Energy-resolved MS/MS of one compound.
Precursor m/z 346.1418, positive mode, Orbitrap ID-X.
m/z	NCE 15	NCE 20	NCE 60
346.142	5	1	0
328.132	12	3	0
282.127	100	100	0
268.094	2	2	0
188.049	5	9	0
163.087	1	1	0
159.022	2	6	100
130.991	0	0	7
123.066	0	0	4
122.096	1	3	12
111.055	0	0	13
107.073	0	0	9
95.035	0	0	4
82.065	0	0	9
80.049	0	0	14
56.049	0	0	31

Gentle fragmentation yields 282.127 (C13H20N3O2S+) as the main ion, while stronger fragmentation makes 159.022 (C5H7N2O2S+) the main ion.
- Precursor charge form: [M+H]+
- Peak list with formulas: 328.132 C14H22N3O4S+; 282.127 C13H20N3O2S+; 159.022 C5H7N2O2S+; 122.096 C8H12N+; 80.049 C5H6N+; 56.049 C3H6N+
- Based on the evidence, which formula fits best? C14H23N3O5S
- Propose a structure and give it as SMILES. CCn1cc(S(=O)(=O)N2CCC(O)(C(C)(C)C(=O)O)CC2)cn1
